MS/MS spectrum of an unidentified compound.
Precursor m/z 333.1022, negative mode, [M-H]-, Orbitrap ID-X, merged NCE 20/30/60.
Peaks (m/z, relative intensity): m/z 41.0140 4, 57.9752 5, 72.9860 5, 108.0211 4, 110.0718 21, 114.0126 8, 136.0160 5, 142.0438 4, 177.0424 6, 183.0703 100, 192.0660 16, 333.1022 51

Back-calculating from [M-H]-, 333.1022 + 1.0073 yields a neutral mass of 334.1095 Da.
5 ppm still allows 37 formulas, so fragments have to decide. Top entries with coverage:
C10H19ClN8OS +1.1 ppm, 100%
C15H18N4O3S -1.5 ppm, 100%
C9H19N8O2PS +1.6 ppm, 100%
Parsimony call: C15H18N4O3S (-1.5 ppm, RDBE 9) beats C10H19ClN8OS, which covers the fragments equally but needs more heteroatom kinds.
Main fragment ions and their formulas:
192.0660 C10H10NO3-, loss of C5H7N3S
183.0703 C7H11N4S-, loss of C8H6O3
142.0438 C5H8N3S-, loss of C10H9NO3
114.0126 C3H4N3S-, loss of C12H13NO3
For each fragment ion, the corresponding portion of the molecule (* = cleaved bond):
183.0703 *N1CCN(c2nnc(C)s2)CC1
114.0126 *N(*)c1nnc(C)s1
The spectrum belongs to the C15H18N4O3S compound COc1ccc(C(=O)N2CCN(c3nnc(C)s3)CC2)c(O)c1.
